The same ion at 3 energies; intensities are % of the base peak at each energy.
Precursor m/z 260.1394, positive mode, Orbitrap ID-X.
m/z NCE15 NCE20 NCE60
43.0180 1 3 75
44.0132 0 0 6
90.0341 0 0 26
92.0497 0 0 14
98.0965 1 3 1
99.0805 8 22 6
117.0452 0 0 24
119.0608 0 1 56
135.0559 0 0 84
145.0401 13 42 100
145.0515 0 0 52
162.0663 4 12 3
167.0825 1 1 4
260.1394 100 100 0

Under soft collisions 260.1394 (C14H18N3O2+) leads; under hard collisions 145.0401 (C8H5N2O+) leads.
{"adduct": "[M+H]+", "fragments": "162.0663 C8H8N3O+, 145.0401 C8H5N2O+, 119.0608 C7H7N2+, 117.0452 C7H5N2+, 99.0805 C6H11O+, 92.0497 C6H6N+, 90.0341 C6H4N+, 43.0180 C2H3O+", "formula": "C14H17N3O2", "smiles": "CC1OCCC1(C)NC(=O)c1cccc2[nH]ncc12"}
